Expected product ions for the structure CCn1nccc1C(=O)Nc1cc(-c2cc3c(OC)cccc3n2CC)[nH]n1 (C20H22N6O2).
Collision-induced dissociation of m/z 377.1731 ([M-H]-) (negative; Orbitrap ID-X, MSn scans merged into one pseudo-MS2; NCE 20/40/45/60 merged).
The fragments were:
[mz=41.9982 RelativeIntensity=9 id=CNO-, mz=133.0151 RelativeIntensity=7, mz=155.0370 RelativeIntensity=12, mz=167.0370 RelativeIntensity=7, mz=181.0400 RelativeIntensity=8, mz=182.0477 RelativeIntensity=37, mz=195.0555 RelativeIntensity=13 id=C12H7N2O-, mz=210.0537 RelativeIntensity=7, mz=237.0406 RelativeIntensity=11, mz=238.0484 RelativeIntensity=100, mz=251.0562 RelativeIntensity=30 id=C13H7N4O2-, mz=253.0717 RelativeIntensity=11 id=C13H9N4O2-, mz=266.0794 RelativeIntensity=92 id=C14H10N4O2-, mz=281.1027 RelativeIntensity=46 id=C15H13N4O2-, mz=362.1477 RelativeIntensity=16 id=C19H18N6O2-, mz=377.1707 RelativeIntensity=53 id=C20H21N6O2-]
